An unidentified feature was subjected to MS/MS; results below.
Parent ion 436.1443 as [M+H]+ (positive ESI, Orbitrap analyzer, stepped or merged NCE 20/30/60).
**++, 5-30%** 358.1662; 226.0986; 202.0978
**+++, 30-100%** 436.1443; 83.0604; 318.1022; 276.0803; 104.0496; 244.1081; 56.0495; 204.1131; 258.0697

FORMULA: C22H21N5O3S
GROUPS: amide; thioether; benzene ring; pyrazole
SMILES: Cc1c(NC(=O)CSc2nnc(Cc3ccccc3)o2)c(=O)n(-c2ccccc2)n1C
